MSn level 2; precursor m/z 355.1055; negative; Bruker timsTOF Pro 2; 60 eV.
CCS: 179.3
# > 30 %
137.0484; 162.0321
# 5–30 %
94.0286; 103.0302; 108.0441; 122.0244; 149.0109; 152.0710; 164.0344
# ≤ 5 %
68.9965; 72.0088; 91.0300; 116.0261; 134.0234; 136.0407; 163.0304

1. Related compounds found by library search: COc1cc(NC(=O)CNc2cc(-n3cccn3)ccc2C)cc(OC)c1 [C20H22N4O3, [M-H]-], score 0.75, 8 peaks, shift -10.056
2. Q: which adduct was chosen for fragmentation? [M-H]-
3. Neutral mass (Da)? 356.1121
4. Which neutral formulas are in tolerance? C7H20ClF3N8OS (+1.8 ppm), C17H16N4O5 (+2.0 ppm), C19H23Cl2FO (+5.0 ppm), C17H25ClN2S2 (-5.6 ppm), C15H15F3N4O3 (+8.8 ppm); 99 CHNOPSFCl formulas within 10 ppm
5. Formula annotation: C17H16N4O5
6. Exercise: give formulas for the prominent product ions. 164.0344 C8H6NO3-; 162.0321 C7H4N3O2-; 152.0710 C8H10NO2-; 116.0261 C6H2N3-; 108.0441 C6H6NO-
7. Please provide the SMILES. COc1cc(NC(=O)Cn2c(-c3ccccn3)noc2=O)cc(OC)c1
